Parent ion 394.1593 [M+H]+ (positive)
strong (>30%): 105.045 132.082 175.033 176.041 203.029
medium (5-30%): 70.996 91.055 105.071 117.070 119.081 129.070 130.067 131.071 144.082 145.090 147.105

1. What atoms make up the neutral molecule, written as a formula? C22H23N3O2S
2. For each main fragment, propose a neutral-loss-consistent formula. 203.029 C10H7N2OS+, 176.041 C9H8N2S+, 175.033 C9H7N2S+, 147.105 C10H13N+, 132.082 C9H10N+
3. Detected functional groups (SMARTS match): amide; benzene ring; pyridine; morpholine; thiazole
4. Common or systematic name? 1-[2-(4-ethylphenyl)morpholin-4-yl]-2-[2-(pyridin-3-yl)-1,3-thiazol-4-yl]ethan-1-one
5. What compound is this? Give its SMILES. CCc1ccc(C2CN(C(=O)Cc3csc(-c4cccnc4)n3)CCO2)cc1
6. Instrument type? Bruker timsTOF Pro 2
7. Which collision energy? 60 eV
8. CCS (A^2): 188.4
